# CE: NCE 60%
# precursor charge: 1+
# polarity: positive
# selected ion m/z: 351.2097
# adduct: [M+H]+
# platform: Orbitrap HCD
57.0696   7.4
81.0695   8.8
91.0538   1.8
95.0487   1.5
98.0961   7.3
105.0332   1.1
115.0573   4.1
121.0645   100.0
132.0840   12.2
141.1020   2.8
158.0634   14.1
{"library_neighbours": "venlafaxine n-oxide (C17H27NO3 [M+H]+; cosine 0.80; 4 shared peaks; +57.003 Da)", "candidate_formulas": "C17H32FO4P (+0.6 ppm), C19H30N2O2S (-1.1 ppm), C14H31ClN6S (+1.4 ppm), C17H24F2N6 (-1.8 ppm); 14 CHNOPSFCl formulas within 5 ppm", "formula": "C19H30N2O2S", "diagnostic_ions": "121.0645 = methoxybenzyl; 57.0696 = butyl cation", "smiles": "COc1ccc(CNC(=O)N2CCCCC2CSC(C)(C)C)cc1"}
